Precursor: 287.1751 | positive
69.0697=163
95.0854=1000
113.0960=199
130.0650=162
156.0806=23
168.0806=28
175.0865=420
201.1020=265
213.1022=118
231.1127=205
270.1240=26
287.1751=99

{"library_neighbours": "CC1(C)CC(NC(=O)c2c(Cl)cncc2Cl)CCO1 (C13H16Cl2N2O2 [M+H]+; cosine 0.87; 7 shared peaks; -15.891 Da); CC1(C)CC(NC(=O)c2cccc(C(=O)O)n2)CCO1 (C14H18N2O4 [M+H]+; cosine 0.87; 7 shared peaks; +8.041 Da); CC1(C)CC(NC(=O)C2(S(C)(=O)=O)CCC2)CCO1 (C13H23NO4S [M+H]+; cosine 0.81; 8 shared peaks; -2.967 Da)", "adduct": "[M+H]+", "formula": "C17H22N2O2", "precursor_ion": "C17H23N2O2+", "fragments": "231.1127 C13H15N2O2+; 201.1020 C12H13N2O+; 175.0865 C10H11N2O+; 113.0960 C7H13O+; 95.0854 C7H11+", "groups": "amide; benzene ring; indole", "smiles": "CC1(C)CC(NC(=O)Cn2ccc3ccccc32)CCO1", "instrument": "Orbitrap ID-X", "collision_energy": "NCE 20"}
